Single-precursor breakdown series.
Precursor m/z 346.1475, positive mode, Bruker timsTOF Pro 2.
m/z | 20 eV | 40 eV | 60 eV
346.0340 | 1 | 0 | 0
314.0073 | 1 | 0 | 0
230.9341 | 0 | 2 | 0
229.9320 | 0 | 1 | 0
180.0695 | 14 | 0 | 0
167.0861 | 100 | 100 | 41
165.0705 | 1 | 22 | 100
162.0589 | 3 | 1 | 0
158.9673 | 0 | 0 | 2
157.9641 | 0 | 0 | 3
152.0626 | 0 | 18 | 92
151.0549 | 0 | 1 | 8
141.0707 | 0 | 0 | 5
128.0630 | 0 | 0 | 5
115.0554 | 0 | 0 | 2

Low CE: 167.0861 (C13H11+) most intense. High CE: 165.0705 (C13H9+) most intense.
{"adduct": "[M+H]+", "fragments": "180.0695 C6H14NO3S+, 167.0861 C13H11+, 165.0705 C13H9+, 152.0626 C12H8+", "formula": "C19H23NO3S", "smiles": "CCCS(=O)(=O)CC(=O)N(C)Cc1ccccc1-c1ccccc1"}
